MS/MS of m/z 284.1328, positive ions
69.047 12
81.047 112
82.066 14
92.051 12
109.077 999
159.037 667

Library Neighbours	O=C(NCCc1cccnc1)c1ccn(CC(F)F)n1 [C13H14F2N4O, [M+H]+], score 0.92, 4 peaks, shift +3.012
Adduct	[M+H]+
Candidate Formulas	C9H16F3N5O2 (-0.3 ppm), C10H20F2N3O2P (-2.1 ppm), C12H15F2N5O (+3.7 ppm); 19 CHNOPSFCl formulas within 10 ppm
Formula	C12H15F2N5O
Precursor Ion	C12H16F2N5O+
Fragments	159.037 C6H5F2N2O+
Groups	amide; imidazole; pyrazole
Smiles	CCC(NC(=O)c1cc(C(F)F)n(C)n1)c1ncc[nH]1
Instrument	Bruker timsTOF Pro 2
Collision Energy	40 eV
Ccs	165.8
